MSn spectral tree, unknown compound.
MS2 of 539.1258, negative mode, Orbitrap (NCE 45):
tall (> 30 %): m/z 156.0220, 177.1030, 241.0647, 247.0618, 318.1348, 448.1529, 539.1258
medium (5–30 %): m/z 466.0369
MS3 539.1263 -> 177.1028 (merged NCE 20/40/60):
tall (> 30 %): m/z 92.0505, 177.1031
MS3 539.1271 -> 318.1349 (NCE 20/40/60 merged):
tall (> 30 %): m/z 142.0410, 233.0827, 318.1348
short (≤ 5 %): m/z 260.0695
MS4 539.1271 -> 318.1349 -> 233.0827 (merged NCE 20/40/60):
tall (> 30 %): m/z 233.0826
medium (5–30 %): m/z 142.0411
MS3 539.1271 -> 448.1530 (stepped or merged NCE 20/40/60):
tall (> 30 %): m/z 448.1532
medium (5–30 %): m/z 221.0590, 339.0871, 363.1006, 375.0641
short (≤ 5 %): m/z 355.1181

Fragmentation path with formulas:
C25H24ClN6O4S- -(C15H11ClN4O3S)-> C10H13N2O-
adduct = [M-H]-
formula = C25H25ClN6O4S
name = Pilaralisib
smiles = COc1ccc(Cl)c(Nc2nc3ccccc3nc2NS(=O)(=O)c2cccc(NC(=O)C(C)(C)N)c2)c1
